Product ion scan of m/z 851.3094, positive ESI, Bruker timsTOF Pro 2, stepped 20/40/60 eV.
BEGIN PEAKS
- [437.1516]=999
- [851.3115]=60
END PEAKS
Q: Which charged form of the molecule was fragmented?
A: [2M+Na]+
Q: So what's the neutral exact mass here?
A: 414.1613
Q: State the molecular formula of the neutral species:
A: C22H26N2O4S
Q: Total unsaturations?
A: 11
